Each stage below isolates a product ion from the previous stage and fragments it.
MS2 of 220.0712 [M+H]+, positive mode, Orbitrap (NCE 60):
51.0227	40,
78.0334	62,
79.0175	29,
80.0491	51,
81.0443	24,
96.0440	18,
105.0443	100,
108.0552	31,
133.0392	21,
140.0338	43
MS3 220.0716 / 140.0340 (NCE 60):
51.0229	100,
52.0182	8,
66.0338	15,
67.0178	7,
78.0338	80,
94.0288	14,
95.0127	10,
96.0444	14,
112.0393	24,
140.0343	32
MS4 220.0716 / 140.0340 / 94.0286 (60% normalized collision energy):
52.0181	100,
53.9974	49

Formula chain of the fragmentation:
C10H10N3O3+, minus C4H4N2 gives C6H6NO3+, minus CH2O2 gives C5H4NO+
Formula: C10H9N3O3
Smiles: Cn1cc(-n2cc(C(=O)O)ccc2=O)cn1
